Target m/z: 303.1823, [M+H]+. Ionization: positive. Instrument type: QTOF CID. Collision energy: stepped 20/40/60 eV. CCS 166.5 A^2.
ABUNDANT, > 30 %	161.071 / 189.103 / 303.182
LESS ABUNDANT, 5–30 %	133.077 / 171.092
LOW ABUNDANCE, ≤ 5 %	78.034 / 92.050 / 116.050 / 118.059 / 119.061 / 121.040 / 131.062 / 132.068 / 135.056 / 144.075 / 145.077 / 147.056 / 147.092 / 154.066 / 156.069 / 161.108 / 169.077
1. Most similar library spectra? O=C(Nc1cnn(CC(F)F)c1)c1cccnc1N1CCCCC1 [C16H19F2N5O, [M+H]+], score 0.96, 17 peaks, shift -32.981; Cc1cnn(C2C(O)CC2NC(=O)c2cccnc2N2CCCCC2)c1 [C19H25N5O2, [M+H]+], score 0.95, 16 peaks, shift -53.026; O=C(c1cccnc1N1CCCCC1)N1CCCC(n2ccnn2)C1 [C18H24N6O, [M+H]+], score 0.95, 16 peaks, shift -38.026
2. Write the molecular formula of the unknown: C16H22N4O2
3. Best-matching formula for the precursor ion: C16H23N4O2+
4. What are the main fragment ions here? 189.103 C11H13N2O+; 171.092 C11H11N2+; 161.071 C9H9N2O+; 147.056 C8H7N2O+; 133.077 C8H9N2+
5. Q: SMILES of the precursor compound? C1CCCN(c2ncccc2C(=O)N2CCC(C(N)=O)C2)C1
